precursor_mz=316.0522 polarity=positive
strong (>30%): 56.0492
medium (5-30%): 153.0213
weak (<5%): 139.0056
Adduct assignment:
[M+H]+
Neutral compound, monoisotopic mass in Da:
315.0444
Molecular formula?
C12H14ClN3O3S
Product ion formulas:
153.0213 C7H6ClN2+; 56.0492 C3H6N+
Substructures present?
sulfone; primary amine; benzene ring; aryl chloride
Compound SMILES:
CS(=O)(=O)CCC(N)c1nc(-c2ccc(Cl)cc2)no1
Instrument:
Orbitrap ID-X
CE:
NCE 60
